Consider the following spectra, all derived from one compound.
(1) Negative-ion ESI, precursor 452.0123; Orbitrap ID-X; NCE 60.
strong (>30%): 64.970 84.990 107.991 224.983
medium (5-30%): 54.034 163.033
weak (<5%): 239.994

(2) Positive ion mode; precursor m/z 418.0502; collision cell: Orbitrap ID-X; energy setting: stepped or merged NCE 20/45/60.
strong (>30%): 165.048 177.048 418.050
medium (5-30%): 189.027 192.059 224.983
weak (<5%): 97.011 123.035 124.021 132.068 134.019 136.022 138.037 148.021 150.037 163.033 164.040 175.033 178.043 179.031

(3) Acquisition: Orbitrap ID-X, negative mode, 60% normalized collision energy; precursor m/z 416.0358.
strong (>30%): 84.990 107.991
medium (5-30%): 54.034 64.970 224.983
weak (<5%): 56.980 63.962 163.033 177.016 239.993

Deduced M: 417.0429 from 452.0123 as [M+Cl]-, 417.0429 from 418.0502 as [M+H]+, 417.0431 from 416.0358 as [M-H]-.
1. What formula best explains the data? C16H14F3N3O3S2
2. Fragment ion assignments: from the [M+H]+ precursor, 224.983 C7H4F3O3S+, 192.059 C9H10N3S+, 165.048 C8H9N2S+, 148.021 C8H6NS+, 136.022 C7H6NS+
3. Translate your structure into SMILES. c1(CNS(=O)(=O)c2ccc(OC(F)(F)F)cc2)cc(-c2cccs2)nn1C
